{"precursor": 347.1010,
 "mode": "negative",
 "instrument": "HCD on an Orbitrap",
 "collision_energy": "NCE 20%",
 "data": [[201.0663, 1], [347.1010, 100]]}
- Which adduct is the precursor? [M-H]-
- Best-fit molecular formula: C18H15F3N2O2
- Groups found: amide; lactam; benzene ring; trifluoromethyl
- Can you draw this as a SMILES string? O=C(Nc1cccc(N2CCCC2=O)c1)c1ccc(C(F)(F)F)cc1
- Annotated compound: N-[3-(2-oxopyrrolidin-1-yl)phenyl]-4-(trifluoromethyl)benzamide
